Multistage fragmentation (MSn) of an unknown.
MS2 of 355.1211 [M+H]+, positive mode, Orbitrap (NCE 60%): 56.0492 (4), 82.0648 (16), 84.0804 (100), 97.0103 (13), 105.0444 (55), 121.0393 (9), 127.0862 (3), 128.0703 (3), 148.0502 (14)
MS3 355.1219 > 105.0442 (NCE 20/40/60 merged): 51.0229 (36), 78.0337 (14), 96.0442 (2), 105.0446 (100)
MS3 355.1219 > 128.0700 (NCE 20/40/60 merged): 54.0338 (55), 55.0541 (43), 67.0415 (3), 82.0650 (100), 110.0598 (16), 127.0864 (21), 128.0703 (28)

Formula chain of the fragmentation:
C18H19N4O2S+ -(C12H14N2O2S)-> C6H5N2+
Question: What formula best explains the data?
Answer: C18H18N4O2S
Question: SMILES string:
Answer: O=C(Cc1ccsc1)N1CCCCC1c1nc(-c2ccncc2)no1
Question: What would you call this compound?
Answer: 1-{2-[3-(PYRIDIN-4-YL)-1,2,4-OXADIAZOL-5-YL]PIPERIDIN-1-YL}-2-(THIOPHEN-3-YL)ETHAN-1-ONE
